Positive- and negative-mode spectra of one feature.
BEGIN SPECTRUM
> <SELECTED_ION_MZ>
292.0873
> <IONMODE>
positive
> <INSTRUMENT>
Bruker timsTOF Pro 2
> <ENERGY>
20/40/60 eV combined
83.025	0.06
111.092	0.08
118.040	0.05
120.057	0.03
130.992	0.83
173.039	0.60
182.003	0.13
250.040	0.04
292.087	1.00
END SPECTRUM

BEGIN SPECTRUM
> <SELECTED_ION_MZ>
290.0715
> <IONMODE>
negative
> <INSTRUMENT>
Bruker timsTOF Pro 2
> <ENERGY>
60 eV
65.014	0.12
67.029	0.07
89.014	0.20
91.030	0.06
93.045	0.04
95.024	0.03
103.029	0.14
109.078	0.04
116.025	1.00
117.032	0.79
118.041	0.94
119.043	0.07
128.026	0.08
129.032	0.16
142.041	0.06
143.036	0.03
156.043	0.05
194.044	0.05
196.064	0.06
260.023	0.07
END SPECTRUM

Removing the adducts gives 291.0800 from 292.0873 as [M+H]+; 291.0788 from 290.0715 as [M-H]-.
{"formula": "C12H13N5O2S", "fragments": "from the [M-H]- precursor, 118.041 C6H4N3-; 116.025 C6H2N3-; 103.029 C6H3N2-; 89.014 C5HN2-; 65.014 C3HN2-", "smiles": "CC(C)n1cc(S(=O)(=O)Nc2ccnc(C#N)c2)cn1"}
